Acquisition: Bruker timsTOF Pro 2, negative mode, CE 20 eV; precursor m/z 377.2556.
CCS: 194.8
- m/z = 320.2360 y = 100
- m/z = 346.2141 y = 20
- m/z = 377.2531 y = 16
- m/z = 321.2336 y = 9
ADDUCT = [M-H]-
CANDIDATE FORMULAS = C20H34N4O3 (-0.6 ppm), C19H38O7 (+3.0 ppm), C19H39ClN2O3 (-5.4 ppm), C18H33F3N4O (+5.9 ppm); 22 CHNOPSFCl formulas within 10 ppm
FORMULA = C20H34N4O3
FRAGMENTS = 346.2141 C19H28N3O3-; 320.2360 C18H30N3O2-
SMILES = O=C(NC)NCC(=O)NCC1CCC(CNC(=O)C2CCC3CC3C2)CC1
